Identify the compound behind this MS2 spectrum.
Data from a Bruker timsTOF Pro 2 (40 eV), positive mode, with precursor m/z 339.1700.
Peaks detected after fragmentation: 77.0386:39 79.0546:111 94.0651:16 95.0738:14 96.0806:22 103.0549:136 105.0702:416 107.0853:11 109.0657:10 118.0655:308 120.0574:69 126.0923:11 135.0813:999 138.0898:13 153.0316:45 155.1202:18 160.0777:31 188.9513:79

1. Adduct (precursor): [M+H]+
2. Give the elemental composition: C20H22N2O3
3. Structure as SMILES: O=C(C)N1c2ccccc2CC1C(=O)NC(C)c1ccccc1OC
